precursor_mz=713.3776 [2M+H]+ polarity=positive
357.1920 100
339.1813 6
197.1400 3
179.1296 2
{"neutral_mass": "356.1848", "formula": "C19H24N4O3", "precursor_ion": "C38H49N8O6+", "groups": "amide, alcohol, benzene ring", "smiles": "Cn1cnnc1C1CC(O)C(CNC(=O)Cc2ccc3c(c2)CCO3)C1", "instrument": "Bruker timsTOF Pro 2", "collision_energy": "40 eV", "ccs": "249.4"}
